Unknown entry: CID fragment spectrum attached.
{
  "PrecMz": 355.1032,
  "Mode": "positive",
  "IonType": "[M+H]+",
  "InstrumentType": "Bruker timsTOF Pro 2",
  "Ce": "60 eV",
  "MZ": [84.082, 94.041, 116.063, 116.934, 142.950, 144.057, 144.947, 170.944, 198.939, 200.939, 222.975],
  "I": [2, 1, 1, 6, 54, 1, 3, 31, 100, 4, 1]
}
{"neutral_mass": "354.0943", "precursor_ion": "C16H24BrN2O2+", "fragments": "198.939 C7H4BrO2+; 170.944 C6H4BrO+; 142.950 C5H4Br+", "diagnostic_ions": "84.082 = tetrahydropyridinium (piperidine type)", "formula": "C16H23BrN2O2", "rdbe": "6", "groups": "amide, secondary amine, benzene ring, piperidine, aryl bromide", "smiles": "CNC1CCN(C(=O)c2ccc(Br)cc2OC(C)C)CC1"}
